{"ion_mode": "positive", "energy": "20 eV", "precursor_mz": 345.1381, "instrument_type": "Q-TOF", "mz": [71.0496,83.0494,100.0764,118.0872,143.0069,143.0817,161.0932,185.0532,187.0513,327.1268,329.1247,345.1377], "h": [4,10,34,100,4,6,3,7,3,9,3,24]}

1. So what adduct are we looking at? [M+H]+
2. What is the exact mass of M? 344.1303
3. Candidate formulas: C16H22ClFN2O3 (+1.5 ppm), C12H21ClN8S (+2.9 ppm), C12H15F3N8O (-3.7 ppm), C11H22F2N4O4S (-6.3 ppm); 69 CHNOPSFCl formulas within 10 ppm
4. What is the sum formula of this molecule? C16H22ClFN2O3
5. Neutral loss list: H2O (water) to 327.1268
6. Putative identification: 1-[1-(4-chloro-2-fluorophenyl)-2-methylpropyl]-3-[(3-hydroxyoxolan-3-yl)methyl]urea
7. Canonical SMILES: CC(C)C(NC(=O)NCC1(O)CCOC1)c1ccc(Cl)cc1F
